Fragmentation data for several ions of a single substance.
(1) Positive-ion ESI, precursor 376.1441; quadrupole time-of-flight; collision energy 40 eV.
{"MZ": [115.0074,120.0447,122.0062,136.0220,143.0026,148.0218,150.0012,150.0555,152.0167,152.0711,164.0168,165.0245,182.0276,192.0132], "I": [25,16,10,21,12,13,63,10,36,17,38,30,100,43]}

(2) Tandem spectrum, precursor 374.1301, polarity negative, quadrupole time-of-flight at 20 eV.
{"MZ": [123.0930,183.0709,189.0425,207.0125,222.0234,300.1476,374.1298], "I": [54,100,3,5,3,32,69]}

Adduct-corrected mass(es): 375.1368 from 376.1441 as [M+H]+, 375.1374 from 374.1301 as [M-H]-.
Q: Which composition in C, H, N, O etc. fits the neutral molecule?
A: C17H21N5O3S
Q: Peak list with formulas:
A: from the [M+H]+ precursor, 192.0132 C9H6NO2S+; 182.0276 C8H8NO2S+; 165.0245 C6H5N4S+; 164.0168 C8H6NOS+; 115.0074 C2H3N4S+
Q: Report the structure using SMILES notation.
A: COC(=O)c1cccc(NC(=O)CSc2nnnn2C2CCCCC2)c1
Q: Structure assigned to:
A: methyl 3-{2-[(1-cyclohexyl-1H-1,2,3,4-tetrazol-5-yl)sulfanyl]acetamido}benzoate
